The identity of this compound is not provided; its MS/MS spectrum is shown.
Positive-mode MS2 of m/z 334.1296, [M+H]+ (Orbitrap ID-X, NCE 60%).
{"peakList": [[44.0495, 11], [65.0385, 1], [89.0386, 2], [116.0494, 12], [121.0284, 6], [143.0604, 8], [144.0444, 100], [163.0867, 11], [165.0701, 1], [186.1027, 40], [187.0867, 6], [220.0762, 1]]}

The [M+H]+ assignment implies a neutral mass of 334.1296 - 1.0073 = 333.1223 Da.
Formula: C18H15N5O2, -0.8 ppm, RDBE 14 (one of 29 candidates at 5 ppm).
Annotated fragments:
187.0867 C11H11N2O+, loss of C7H5N3O
144.0444 C9H6NO+, loss of C9H10N4O
143.0604 C9H7N2+, loss of C9H9N3O2
116.0494 C8H6N+, loss of C10H10N4O2
44.0495 C2H6N+, loss of C16H10N4O2
Each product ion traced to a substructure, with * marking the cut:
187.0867 *CCNC(=O)c1c[nH]c2ccccc12
144.0444 *C(=O)c1c[nH]c2ccccc12
116.0494 *c1c[nH]c2ccccc12
Spectrum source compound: O=C(NCCn1nnc2ccccc2c1=O)c1c[nH]c2ccccc12, C18H15N5O2.
